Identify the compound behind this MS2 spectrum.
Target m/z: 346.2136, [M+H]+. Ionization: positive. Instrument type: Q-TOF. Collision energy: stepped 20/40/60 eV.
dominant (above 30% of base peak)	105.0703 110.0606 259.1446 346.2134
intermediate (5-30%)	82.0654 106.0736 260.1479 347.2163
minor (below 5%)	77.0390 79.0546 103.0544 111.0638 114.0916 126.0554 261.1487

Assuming [M+H]+, subtracting the adduct gives 346.2136 - 1.0073 = 345.2063 Da for the neutral.
Candidates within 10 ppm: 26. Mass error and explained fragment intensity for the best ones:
C12H27N9OS +1.1 ppm, 81%
C19H27N3O3 +3.1 ppm, 85%
C13H28N7O2P +6.1 ppm, 85%
C12H24FN9O2 +7.6 ppm, 85%
Equal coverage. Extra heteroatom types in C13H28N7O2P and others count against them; C19H27N3O3 stands (+3.1 ppm, RDBE 8).
Product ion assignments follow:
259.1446 C15H19N2O2+, loss of morpholine (C4H9NO)
114.0916 C6H12NO+, loss of C13H16N2O2
110.0606 C6H8NO+, loss of C13H20N2O2
105.0703 C8H9+, loss of C11H19N3O3
82.0654 C5H8N+, loss of C14H20N2O3
79.0546 C6H7+, loss of C13H21N3O3
77.0390 C6H5+, loss of C13H23N3O3; phenyl
Confirmed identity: N-[(2-methylphenyl)methyl]-1-[2-(morpholin-4-yl)ethyl]-5-oxopyrrolidine-3-carboxamide, C19H27N3O3, Cc1ccccc1CNC(=O)C1CC(=O)N(CCN2CCOCC2)C1
